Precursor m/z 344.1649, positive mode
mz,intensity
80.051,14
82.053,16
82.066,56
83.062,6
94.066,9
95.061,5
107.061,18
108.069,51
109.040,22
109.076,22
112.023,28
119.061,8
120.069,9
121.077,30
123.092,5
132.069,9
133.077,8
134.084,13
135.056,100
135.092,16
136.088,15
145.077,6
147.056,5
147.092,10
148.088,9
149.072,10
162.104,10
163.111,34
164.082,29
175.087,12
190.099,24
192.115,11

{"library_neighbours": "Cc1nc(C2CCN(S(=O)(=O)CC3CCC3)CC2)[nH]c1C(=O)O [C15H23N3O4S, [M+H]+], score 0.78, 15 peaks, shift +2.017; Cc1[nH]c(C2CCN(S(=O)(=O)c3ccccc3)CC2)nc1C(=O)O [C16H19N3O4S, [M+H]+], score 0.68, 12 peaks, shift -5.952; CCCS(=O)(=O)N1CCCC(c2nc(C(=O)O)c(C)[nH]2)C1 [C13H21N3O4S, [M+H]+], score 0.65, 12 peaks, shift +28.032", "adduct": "[M+H]+", "candidate_formulas": "C13H30NO5PS (-1.8 ppm), C15H25N3O4S (+3.0 ppm), C15H26ClN5S (-6.2 ppm); 50 CHNOPSFCl formulas within 10 ppm", "formula": "C15H25N3O4S", "groups": "carboxylic acid, sulfonamide, piperidine, imidazole", "name": "4-methyl-2-[1-(3-methylbutanesulfonyl)piperidin-4-yl]-1H-imidazole-5-carboxylic acid", "smiles": "Cc1nc(C2CCN(S(=O)(=O)CCC(C)C)CC2)[nH]c1C(=O)O", "instrument": "Bruker timsTOF Pro 2", "collision_energy": "60 eV", "ccs": "183.2"}
